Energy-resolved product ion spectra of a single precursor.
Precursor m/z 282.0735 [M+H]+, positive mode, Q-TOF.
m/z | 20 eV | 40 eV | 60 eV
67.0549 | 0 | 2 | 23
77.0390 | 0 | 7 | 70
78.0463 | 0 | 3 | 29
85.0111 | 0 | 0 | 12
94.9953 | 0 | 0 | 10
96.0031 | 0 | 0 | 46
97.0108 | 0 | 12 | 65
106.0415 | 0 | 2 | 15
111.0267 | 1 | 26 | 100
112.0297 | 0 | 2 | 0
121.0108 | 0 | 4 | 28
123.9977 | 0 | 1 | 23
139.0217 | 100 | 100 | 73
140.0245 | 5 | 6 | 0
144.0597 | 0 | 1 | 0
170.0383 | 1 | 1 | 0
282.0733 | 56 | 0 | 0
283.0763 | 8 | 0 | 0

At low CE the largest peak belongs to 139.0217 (C7H7OS+); by high CE, 111.0267 (C6H7S+) is largest.
FRAGMENTS: 139.0217 C7H7OS+, 123.9977 C4H2N3S+, 121.0108 C7H5S+, 111.0267 C6H7S+, 97.0108 C5H5S+, 96.0031 C5H4S+, 94.9953 C5H3S+, 85.0111 C4H5S+
FORMULA: C12H15N3OS2
SMILES: CC(C)c1nnc(NC(=O)c2sccc2CC)s1
